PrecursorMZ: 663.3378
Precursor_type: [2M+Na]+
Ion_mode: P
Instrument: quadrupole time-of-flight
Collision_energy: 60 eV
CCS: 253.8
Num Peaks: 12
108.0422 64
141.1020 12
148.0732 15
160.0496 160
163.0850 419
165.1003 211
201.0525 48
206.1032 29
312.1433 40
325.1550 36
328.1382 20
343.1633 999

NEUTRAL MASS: 320.1736
FORMULA: C17H24N2O4
FRAGMENTS: 343.1633 C17H24N2NaO4+; 165.1003 C7H14N2NaO+; 163.0850 C7H12N2NaO+
GROUPS: amide, methoxy, benzene ring, piperidine
SMILES: CNC(=O)C1CCN(C(=O)COc2ccc(C)cc2OC)CC1
